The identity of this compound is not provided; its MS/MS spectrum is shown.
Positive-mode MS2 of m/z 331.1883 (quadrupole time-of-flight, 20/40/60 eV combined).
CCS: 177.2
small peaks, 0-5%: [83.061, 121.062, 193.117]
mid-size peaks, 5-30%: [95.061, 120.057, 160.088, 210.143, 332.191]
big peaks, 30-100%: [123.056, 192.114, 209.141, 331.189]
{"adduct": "[M+H]+", "neutral_mass": "330.1804", "precursor_ion": "C16H23N6O2+", "fragments": "209.141 C10H17N4O+; 192.114 C10H14N3O+; 160.088 C9H10N3+; 123.056 C6H7N2O+; 120.057 C6H6N3+; 95.061 C5H7N2+", "formula": "C16H22N6O2", "rdbe": "9", "groups": "amide; methoxy; aniline nitrogen; pyrrolidine; imidazole; pyrimidine", "smiles": "COC1CC(CNC(=O)Cn2ccnc2C)N(c2ccncn2)C1", "name": "N-{[(2R,4R)-4-methoxy-1-(pyrimidin-4-yl)pyrrolidin-2-yl]methyl}-2-(2-methyl-1H-imidazol-1-yl)acetamide"}
